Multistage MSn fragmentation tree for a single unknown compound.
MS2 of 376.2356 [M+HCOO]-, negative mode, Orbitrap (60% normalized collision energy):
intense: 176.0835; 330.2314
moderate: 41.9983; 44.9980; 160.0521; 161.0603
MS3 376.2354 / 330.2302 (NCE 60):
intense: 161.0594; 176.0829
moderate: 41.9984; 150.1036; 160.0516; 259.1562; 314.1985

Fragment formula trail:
C19H30N5O3-, minus CH2O2 gives C18H28N5O-
1. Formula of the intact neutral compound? C18H29N5O
2. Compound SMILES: CC(C)(C)c1ncc(NC(=O)N2CCCC(N3CCCC3)C2)cn1
